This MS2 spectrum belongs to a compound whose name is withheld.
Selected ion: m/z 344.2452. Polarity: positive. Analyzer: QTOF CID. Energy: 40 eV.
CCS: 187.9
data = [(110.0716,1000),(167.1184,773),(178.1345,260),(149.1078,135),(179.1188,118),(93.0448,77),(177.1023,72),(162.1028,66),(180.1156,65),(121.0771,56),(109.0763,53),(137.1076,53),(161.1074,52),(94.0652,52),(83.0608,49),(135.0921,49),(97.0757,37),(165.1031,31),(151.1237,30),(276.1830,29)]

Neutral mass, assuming [M+H]+: 344.2452 - 1.0073 = 343.2379 Da.
10 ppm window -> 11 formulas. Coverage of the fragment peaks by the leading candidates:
C16H30FN5O2 -1.3 ppm, 93%
C19H29N5O +2.1 ppm, 98%
C17H34N3O2P -2.7 ppm, 94%
C18H34ClN3O -3.3 ppm, 70%
C16H33N5OS -7.7 ppm, 93%
Scoring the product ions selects C19H29N5O (mass error +2.1 ppm, RDBE 8).
How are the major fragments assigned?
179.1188 C10H15N2O+, loss of C9H15N3
178.1345 C10H16N3+, loss of C9H14N2O
167.1184 C9H15N2O+, loss of C10H15N3
149.1078 C9H13N2+, loss of C10H17N3O
110.0716 C5H8N3+, loss of C14H22N2O
The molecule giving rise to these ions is CCn1cc(C2OCCC2CNc2cnn(C3CCCC3)c2C)cn1 (C19H29N5O).
